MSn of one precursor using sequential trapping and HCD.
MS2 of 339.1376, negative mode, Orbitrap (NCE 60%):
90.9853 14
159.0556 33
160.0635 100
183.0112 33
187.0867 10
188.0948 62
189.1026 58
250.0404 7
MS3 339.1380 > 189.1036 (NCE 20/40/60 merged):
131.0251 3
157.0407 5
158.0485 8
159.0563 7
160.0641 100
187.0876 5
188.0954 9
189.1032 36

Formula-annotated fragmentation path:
C16H23N2O4S- -(C5H10O3S)-> C11H13N2O-
Question: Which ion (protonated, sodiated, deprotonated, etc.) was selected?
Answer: [M-H]-
Question: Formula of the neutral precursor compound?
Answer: C16H24N2O4S
Question: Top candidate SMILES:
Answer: CCN1C(=O)CCc2cc(NS(=O)(=O)CCOC(C)C)ccc21
